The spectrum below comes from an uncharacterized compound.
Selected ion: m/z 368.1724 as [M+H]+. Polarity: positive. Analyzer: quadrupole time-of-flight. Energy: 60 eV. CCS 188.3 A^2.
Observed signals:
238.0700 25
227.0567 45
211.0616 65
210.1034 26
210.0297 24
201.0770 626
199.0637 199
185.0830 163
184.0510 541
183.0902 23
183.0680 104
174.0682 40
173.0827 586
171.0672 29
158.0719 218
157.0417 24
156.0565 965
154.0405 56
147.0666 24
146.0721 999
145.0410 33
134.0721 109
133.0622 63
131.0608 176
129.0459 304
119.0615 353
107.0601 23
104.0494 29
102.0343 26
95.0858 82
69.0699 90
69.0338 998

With [M+H]+ as the ion type, we get M = 368.1724 - 1.0073 = 367.1651.
Taking C19H21N5O3 from the 57 candidates at 10 ppm (+1.9 ppm error, RDBE 12).
Explaining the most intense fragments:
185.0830 C10H9N4+, loss of C9H13NO3
183.0680 C10H7N4+, loss of C9H15NO3
95.0858 C7H11+, loss of C12H11N5O3
69.0699 C5H9+, loss of C14H13N5O3
69.0338 C4H5O+, loss of C15H17N5O2
Matched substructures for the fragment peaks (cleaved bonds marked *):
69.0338 *C1CCOC1*
Spectrum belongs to N-(2-{4-oxo-1H,4H,5H-pyrazolo[3,4-d]pyrimidin-1-yl}phenyl)-2-(propan-2-yl)oxolane-3-carboxamide (C19H21N5O3); structure given as CC(C)C1OCCC1C(=O)Nc1ccccc1-n1ncc2c(=O)[nH]cnc21.
Caveat: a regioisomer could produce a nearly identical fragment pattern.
